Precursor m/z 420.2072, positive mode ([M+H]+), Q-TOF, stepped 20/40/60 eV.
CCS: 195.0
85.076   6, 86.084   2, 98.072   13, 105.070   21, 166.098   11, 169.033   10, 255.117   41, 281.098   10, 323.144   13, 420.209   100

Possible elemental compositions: C20H29N5O3S (+1.9 ppm), C13H30FN5O9 (-6.8 ppm), C11H28F2N9O4P (+7.0 ppm); 108 CHNOPSFCl formulas within 10 ppm
Predicted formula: C20H29N5O3S
Formula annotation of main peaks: 323.144 C16H23N2O3S+, 105.070 C8H9+, 98.072 C4H8N3+
Functional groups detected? amide; sulfonamide; benzene ring; piperazine
Annotated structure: Cc1nc(C)n(C(C)CC(=O)N2CCN(S(=O)(=O)c3ccc(C)c(C)c3)CC2)n1
